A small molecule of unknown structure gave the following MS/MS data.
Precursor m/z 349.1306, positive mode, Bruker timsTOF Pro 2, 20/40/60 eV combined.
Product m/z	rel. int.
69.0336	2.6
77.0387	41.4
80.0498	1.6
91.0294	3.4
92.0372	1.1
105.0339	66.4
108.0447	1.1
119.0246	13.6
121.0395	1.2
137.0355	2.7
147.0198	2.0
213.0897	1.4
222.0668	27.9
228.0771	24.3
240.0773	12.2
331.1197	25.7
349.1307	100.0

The [M+H]+ assignment implies a neutral mass of 349.1306 - 1.0073 = 348.1233 Da.
The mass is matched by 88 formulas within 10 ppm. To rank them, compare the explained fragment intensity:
C19H16N4O3 +3.1 ppm, 100%
C12H16N10OS +1.1 ppm, 99%
C10H18FN8O3P +2.8 ppm, 99%
C11H18ClFN8O2 +2.3 ppm, 98%
C16H17FN4O4 -0.2 ppm, 88%
Top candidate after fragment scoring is C19H16N4O3 at +3.1 ppm with RDBE 14.
Explaining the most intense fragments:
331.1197 C19H15N4O2+, loss of water (H2O)
228.0771 C12H10N3O2+, loss of C7H7NO
222.0668 C13H8N3O+, loss of C6H9NO2
105.0339 C7H5O+, loss of C12H12N4O2; benzoyl
77.0387 C6H5+, loss of C13H12N4O3; phenyl
Substructure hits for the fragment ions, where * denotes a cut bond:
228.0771 *c1ccc(NC(=O)c2cc(C3CC3)on2)cn1
105.0339 *C(=O)c1ccccc1
77.0387 *c1ccccc1
Our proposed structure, O=C(Nc1ccc(NC(=O)c2cc(C3CC3)on2)cn1)c1ccccc1, matches the formula C19H16N4O3.
